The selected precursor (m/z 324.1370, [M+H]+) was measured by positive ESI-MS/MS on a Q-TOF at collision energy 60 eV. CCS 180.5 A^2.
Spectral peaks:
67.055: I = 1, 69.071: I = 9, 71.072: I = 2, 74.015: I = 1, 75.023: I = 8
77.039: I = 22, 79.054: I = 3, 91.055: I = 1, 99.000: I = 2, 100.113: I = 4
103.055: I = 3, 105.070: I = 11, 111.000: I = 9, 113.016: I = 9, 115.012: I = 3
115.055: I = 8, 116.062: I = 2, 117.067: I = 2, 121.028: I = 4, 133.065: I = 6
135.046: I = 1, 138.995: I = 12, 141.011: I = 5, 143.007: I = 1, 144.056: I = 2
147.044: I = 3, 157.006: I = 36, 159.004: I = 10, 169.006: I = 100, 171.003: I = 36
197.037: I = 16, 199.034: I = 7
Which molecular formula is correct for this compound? C17H22ClNO3
Substructure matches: amide, benzene ring, aryl chloride
Compound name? 2-(9-chloro-3,4-dihydro-2H-1,5-benzodioxepin-7-yl)-N-(1-cyclopropylethyl)-N-methylacetamide
Propose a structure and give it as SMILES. CC(C1CC1)N(C)C(=O)Cc1cc(Cl)c2c(c1)OCCCO2
